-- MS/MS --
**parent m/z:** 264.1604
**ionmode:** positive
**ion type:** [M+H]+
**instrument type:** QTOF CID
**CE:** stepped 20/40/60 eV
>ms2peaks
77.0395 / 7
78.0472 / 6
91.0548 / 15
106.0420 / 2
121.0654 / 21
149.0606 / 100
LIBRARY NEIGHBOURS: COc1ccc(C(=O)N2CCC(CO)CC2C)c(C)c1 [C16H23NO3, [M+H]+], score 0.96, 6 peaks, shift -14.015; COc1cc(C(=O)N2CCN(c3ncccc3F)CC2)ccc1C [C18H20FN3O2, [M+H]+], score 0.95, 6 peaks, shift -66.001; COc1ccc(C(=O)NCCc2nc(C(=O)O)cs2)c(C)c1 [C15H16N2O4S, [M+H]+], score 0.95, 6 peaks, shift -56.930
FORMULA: C15H21NO3
FRAGMENTS: 149.0606 C9H9O2+; 121.0654 C8H9O+; 91.0548 C7H7+; 78.0472 C6H6+; 77.0395 C6H5+
GROUPS: amide, methoxy, benzene ring
SMILES: COCC1CCC1NC(=O)c1ccc(OC)cc1C
